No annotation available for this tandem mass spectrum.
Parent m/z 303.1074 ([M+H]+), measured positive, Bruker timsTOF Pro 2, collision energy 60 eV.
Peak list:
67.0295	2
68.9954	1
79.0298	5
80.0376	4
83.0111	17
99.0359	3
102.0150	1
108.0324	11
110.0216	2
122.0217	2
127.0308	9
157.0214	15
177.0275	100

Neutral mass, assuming [M+H]+: 303.1074 - 1.0073 = 302.1001 Da.
Accurate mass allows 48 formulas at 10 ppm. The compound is C12H13F3N4O2 (+3.5 ppm, 7 rings plus double bonds).
The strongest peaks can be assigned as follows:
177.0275 C6H4F3N2O+, loss of C6H10N2O
157.0214 C6H3F2N2O+, loss of C6H11FN2O
83.0111 C2H2F3+, loss of C10H12N4O2
Fragment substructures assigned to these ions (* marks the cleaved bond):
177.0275 *C(=O)c1ccn(CC(F)(F)F)n1
83.0111 *CC(F)(F)F
The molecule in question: N-methyl-N-[(5-methyl-1,2-oxazol-3-yl)methyl]-1-(2,2,2-trifluoroethyl)-1H-pyrazole-3-carboxamide (C12H13F3N4O2), SMILES Cc1cc(CN(C)C(=O)c2ccn(CC(F)(F)F)n2)no1.
